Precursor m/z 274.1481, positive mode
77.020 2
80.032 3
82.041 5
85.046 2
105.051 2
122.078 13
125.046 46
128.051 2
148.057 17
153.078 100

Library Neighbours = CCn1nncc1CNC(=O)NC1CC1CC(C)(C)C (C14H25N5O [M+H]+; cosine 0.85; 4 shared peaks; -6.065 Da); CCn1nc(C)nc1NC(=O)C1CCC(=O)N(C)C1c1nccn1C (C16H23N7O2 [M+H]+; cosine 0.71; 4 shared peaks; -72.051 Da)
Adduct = [M+H]+
Neutral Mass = 273.1401
Formula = C11H17F2N5O
Fragments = 153.078 C6H9N4O+; 148.057 C6H8F2NO+; 125.046 C4H5N4O+; 122.078 C5H10F2N+; 80.032 C2H4F2N+
Rdbe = 5
Groups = urea; pyrrolidine
Name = (2S)-2-(difluoromethyl)-N-[(1-ethyl-1H-1,2,3-triazol-5-yl)methyl]pyrrolidine-1-carboxamide
Smiles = CCn1nncc1CNC(=O)N1CCCC1C(F)F
Instrument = Bruker timsTOF Pro 2
Collision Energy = 40 eV
Ccs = 160.2
